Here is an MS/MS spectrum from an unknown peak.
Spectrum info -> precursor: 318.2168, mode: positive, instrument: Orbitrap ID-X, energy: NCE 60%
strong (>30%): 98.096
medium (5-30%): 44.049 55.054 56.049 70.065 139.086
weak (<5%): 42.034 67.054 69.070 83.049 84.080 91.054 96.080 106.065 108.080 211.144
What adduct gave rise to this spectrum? [M+H]+
Determine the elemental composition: C18H27N3O2
Inferred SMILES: Cc1cccc(NC(=O)NC2CCN(CC3CCOC3)CC2)c1
